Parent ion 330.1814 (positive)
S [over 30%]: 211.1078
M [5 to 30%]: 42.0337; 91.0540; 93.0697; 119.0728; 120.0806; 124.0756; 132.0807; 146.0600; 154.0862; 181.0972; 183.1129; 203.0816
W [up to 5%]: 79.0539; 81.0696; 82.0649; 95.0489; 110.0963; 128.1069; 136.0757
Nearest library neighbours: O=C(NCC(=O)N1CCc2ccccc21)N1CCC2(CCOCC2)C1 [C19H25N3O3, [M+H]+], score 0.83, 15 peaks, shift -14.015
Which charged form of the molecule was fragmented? [M+H]+
Neutral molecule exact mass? 329.1739
Which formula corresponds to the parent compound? C18H23N3O3
Which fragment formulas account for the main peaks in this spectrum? 211.1078 C10H15N2O3+, 203.0816 C11H11N2O2+, 183.1129 C9H15N2O2+, 181.0972 C9H13N2O2+, 154.0862 C8H12NO2+, 146.0600 C9H8NO+, 132.0807 C9H10N+, 93.0697 C7H9+
Molecular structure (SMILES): C1CC2(CCN(C(=O)NCC(=O)N3CCc4ccccc43)CC2)O1
MS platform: Orbitrap ID-X
Which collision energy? stepped or merged NCE 15/20/60
